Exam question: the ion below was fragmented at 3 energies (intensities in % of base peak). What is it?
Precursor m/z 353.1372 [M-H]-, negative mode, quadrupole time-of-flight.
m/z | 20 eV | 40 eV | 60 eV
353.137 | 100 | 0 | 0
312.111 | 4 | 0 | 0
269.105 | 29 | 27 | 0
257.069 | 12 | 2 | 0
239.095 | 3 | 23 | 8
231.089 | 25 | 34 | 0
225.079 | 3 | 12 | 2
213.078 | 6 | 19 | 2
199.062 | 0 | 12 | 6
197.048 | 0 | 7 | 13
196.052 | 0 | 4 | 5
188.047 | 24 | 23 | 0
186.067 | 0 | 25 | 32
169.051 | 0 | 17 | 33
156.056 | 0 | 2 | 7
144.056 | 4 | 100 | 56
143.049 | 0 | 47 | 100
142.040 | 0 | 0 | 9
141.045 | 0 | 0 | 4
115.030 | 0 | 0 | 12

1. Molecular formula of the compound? C17H18N6O3
2. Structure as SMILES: Cc1noc(C2C(C)OCCN2C(=O)c2cccc(-c3ncn[nH]3)c2)n1
